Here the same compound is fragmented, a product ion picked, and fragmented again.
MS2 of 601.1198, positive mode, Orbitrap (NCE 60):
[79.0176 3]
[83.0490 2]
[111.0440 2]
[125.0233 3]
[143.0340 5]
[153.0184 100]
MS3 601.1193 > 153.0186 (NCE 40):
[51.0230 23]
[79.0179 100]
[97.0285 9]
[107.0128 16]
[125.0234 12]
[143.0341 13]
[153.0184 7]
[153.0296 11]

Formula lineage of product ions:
C28H25O15+ -(C21H20O11)-> C7H5O4+
adduct: [M+H]+
formula: C28H24O15
class: Phenylpropanoids and polyketides > Flavonoids > Flavonoid glycosides
smiles: CC1OC(Oc2c(-c3ccc(O)c(O)c3)oc3cc(O)cc(O)c3c2=O)C(OC(=O)c2cc(O)c(O)c(O)c2)C(O)C1O
name: 2''-O-Galloylquercitrin
